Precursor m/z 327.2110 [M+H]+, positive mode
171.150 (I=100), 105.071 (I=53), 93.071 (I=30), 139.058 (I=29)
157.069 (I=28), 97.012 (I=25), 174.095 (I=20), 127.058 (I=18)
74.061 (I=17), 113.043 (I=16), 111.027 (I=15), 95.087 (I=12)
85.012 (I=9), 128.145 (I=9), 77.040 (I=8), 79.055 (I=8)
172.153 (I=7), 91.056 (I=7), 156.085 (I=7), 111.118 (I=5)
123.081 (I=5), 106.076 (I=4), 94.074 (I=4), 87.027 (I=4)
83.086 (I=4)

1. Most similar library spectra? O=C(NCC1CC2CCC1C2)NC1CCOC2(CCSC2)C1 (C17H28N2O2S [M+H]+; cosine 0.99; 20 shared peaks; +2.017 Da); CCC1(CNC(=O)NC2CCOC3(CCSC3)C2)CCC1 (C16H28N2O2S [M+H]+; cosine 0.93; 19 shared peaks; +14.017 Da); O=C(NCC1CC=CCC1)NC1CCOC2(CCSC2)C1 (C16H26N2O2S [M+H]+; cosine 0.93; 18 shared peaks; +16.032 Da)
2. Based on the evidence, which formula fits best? C17H30N2O2S
3. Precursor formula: C17H31N2O2S+
4. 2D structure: O=C(NCCC1CCCCC1)NC1CCOC2(CCSC2)C1
5. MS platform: Bruker timsTOF Pro 2
6. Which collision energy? 40 eV
7. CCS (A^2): 186.1
